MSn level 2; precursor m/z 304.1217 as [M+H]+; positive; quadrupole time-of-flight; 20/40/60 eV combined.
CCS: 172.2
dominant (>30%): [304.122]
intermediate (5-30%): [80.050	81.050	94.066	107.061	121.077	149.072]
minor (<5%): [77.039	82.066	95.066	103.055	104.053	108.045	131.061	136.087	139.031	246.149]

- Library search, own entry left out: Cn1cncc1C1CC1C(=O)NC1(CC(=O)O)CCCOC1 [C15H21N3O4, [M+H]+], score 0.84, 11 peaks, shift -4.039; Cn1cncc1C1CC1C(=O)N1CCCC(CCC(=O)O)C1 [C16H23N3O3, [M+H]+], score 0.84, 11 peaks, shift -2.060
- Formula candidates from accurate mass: C13H21NO5S (+1.3 ppm), C16H18ClN3O (+1.9 ppm), C19H14FN3 (-9.1 ppm), C13H22ClN3OS (-9.2 ppm), C17H21NS2 (+9.5 ppm); 38 CHNOPSFCl formulas within 10 ppm
- Deduce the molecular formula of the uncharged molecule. C16H18ClN3O
- Are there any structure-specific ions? 77.039 = phenyl
- Predicted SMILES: Cn1cncc1C1CC1C(=O)NCCc1cccc(Cl)c1
